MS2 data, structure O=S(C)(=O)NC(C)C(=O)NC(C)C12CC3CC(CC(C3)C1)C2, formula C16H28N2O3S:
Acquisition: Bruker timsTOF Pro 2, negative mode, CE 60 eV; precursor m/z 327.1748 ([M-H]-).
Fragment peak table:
LARGE, above 30% of base peak:
93.9976, 249.1973
MEDIUM, 5-30%:
63.9634, 78.9739, 78.9868, 87.0575, 120.0121, 232.1704
SMALL, below 5%:
233.1658
CCS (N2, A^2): 180.1
